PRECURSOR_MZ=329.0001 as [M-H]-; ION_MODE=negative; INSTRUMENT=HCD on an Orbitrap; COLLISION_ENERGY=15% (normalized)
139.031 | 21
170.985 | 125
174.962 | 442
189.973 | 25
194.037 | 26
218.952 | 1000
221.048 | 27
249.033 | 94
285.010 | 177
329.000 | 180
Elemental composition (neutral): C12H11ClN2O5S
Identify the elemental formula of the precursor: C12H10ClN2O5S-
Which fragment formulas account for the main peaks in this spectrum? 285.010 C11H10ClN2O3S-; 218.952 C7H4ClO4S-; 174.962 C6H4ClO2S-
Propose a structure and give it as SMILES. CCc1oncc1NS(=O)(=O)c1ccc(C(=O)O)c(Cl)c1
